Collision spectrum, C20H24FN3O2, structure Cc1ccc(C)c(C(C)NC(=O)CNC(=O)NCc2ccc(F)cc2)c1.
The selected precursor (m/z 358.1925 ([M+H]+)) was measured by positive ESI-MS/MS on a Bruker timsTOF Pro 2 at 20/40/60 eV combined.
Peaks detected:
207.150 39 C12H19N2O+
133.102 999 C10H13+
131.086 93 C10H11+
118.078 41
117.071 42
115.055 37 C9H7+
109.045 30 C7H6F+
105.070 150 C8H9+
91.055 58 C7H7+
75.056 104 C2H7N2O+
